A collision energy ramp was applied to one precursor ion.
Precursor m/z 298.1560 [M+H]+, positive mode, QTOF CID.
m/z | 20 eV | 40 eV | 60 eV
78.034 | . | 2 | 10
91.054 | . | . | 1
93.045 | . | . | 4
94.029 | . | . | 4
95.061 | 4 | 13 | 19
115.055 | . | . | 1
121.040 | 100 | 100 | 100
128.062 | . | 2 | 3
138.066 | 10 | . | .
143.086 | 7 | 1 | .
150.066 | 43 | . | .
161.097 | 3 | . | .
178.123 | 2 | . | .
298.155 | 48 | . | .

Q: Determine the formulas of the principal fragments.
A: 150.066 C7H8N3O+, 121.040 C6H5N2O+, 95.061 C5H7N2+, 78.034 C5H4N+
Q: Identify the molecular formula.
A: C17H19N3O2
Q: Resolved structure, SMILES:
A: O=C(NCC1CCOC1c1ccccc1)Nc1cccnc1
